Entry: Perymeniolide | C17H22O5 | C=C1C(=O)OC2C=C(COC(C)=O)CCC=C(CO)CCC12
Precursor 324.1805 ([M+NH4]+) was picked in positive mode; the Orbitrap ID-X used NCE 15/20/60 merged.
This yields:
129.0697 380
155.0855 323
168.0935 337
171.1171 876
183.1172 999
211.1122 378
217.1229 675
229.1227 819
